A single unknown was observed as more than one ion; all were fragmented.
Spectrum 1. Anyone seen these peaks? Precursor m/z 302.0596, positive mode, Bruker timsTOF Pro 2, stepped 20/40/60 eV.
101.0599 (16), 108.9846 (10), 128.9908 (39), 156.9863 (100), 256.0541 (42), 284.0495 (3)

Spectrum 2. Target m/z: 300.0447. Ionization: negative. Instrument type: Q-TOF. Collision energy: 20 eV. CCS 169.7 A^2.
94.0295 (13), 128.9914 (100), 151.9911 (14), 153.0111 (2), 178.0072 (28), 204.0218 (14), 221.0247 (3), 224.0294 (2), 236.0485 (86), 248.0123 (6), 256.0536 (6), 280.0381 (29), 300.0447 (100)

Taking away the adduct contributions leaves 301.0523 from 302.0596 as [M+H]+; 301.0520 from 300.0447 as [M-H]-.
Question: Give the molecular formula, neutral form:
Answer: C13H13ClFNO4
Question: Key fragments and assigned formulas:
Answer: from the [M+H]+ precursor, 256.0541 C12H12ClFNO2+, 156.9863 C7H3ClFO+, 128.9908 C6H3ClF+, 101.0599 C5H9O2+
Question: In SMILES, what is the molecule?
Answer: COC1CC(NC(=O)c2cc(Cl)ccc2F)(C(=O)O)C1
